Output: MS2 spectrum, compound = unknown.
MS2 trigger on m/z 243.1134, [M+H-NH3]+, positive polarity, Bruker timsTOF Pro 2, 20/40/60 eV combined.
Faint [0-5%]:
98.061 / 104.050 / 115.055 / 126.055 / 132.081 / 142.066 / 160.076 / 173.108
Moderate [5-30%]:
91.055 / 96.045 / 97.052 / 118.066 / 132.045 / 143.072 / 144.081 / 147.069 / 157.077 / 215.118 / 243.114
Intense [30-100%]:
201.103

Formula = C14H17N3O2
Groups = amide; primary amine; benzene ring
Smiles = Cc1cc(CN(C)C(=O)C(N)c2ccccc2)no1
